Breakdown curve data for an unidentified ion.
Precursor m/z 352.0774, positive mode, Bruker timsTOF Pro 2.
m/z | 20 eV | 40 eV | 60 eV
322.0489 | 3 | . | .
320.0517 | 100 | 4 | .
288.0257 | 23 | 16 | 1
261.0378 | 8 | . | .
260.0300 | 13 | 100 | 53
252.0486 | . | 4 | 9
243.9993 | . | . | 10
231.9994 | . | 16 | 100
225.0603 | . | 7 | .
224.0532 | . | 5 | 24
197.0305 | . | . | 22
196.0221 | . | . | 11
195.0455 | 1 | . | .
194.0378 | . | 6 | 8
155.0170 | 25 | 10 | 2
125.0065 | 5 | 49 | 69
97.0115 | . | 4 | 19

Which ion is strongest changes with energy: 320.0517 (C16H15ClNO2S+) at the low end, 231.9994 (C12H7ClNS+) at the high end.
Adduct: [M+H]+
Fragments: 320.0517 C16H15ClNO2S+, 288.0257 C15H11ClNOS+, 260.0300 C14H11ClNS+, 243.9993 C13H7ClNS+, 231.9994 C12H7ClNS+, 224.0532 C14H10NS+, 155.0170 C7H7O2S+, 125.0065 C6H5OS+
Formula: C17H18ClNO3S
Smiles: COCc1ccsc1C(=O)N1CCCc2c(Cl)ccc(OC)c21
